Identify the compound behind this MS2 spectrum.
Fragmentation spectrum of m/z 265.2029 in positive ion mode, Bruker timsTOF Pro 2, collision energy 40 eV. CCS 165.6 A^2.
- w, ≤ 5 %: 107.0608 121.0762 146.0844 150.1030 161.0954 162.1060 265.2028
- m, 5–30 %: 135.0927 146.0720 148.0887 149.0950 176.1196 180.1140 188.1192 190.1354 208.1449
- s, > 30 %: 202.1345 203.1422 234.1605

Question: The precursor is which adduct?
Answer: [M+H]+
Question: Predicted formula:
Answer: C14H24N4O
Question: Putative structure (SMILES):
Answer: COCc1nc(C)cc(N2CCN(C)C(C)(C)C2)n1
